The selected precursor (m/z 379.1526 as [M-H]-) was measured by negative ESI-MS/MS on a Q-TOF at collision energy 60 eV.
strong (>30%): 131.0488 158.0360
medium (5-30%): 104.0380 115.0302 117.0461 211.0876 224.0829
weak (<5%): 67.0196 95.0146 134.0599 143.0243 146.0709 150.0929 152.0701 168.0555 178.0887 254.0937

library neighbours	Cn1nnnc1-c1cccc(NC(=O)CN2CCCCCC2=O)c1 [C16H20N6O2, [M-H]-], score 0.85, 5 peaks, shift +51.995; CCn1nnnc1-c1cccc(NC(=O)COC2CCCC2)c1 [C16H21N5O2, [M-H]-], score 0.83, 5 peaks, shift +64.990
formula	C19H20N6O3
precursor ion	C19H19N6O3-
rdbe	13
smiles	o1cccc1C(=O)N1CCCCC1C(=O)Nc1cccc(-c2nnnn2C)c1
